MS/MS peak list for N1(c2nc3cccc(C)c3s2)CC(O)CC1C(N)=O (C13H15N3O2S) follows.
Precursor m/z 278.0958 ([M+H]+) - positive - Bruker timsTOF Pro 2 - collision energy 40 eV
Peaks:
| 215.0645 | 100 |
| 233.0753 | 42 |
| 205.0802 | 20 |
| 177.0488 | 17 |
| 189.0492 | 14 |
| 123.0274 | 5 |
| 188.0535 | 4 |
| 150.0379 | 4 |
CCS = 159.5
